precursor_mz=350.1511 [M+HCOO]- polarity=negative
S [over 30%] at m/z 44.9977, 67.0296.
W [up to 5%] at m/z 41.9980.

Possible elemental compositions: C19H19N3O (+0.3 ppm), C11H20F5N3O (+0.8 ppm), C9H17F2N9O (+1.6 ppm), C7H22F2N7O2P (-3.8 ppm), C14H19F4N3 (+4.5 ppm); 10 CHNOPSFCl formulas within 5 ppm. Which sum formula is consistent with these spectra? C19H19N3O. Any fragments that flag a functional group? 41.9980 = cyanate. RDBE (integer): 12. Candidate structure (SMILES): O=C(NCCCn1ccnc1)c1ccc(-c2ccccc2)cc1. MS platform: Orbitrap ID-X. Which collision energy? NCE 60.
